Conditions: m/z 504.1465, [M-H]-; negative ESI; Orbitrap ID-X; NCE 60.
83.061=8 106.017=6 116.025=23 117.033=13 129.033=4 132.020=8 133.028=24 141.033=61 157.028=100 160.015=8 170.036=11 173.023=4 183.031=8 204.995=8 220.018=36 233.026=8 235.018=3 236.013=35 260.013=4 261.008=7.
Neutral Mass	505.1544
Candidate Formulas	C21H24FN7O5S (-1.2 ppm), C13H32Cl2F3N9S2 (-2.7 ppm), C26H21F2N5O4 (-4.7 ppm); 190 CHNOPSFCl formulas within 5 ppm
Formula	C21H24FN7O5S
Precursor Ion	C21H23FN7O5S-
Fragments	261.008 C10H5N4O3S-, 160.015 C7H2N3O2-, 83.061 C4H7N2-
Class	Benzene and substituted derivatives / Benzenesulfonyl compounds
Groups	sulfone, aniline nitrogen, nitro, benzene ring, piperidine, pyrimidine, aryl fluoride
Smiles	CC(C)c1noc(C2CCN(c3ncnc(Nc4ccc(S(C)(=O)=O)cc4F)c3[N+](=O)[O-])CC2)n1
